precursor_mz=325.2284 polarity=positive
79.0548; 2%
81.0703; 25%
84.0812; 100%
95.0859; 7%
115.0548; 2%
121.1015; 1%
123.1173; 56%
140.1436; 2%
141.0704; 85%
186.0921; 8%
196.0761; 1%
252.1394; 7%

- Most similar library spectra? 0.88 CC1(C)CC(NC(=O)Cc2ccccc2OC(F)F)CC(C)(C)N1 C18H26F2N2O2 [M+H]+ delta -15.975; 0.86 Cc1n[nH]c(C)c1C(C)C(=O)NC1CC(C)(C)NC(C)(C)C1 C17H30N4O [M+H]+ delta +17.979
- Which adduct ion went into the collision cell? [M+H]+
- Candidate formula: C21H28N2O
- What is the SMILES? C(=O)(Cc1cccc2ccccc12)NC1CC(C)(C)NC(C)(C)C1
- Which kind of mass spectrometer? Bruker timsTOF Pro 2
- Collision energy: 40 eV
- Collision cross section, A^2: 179.4
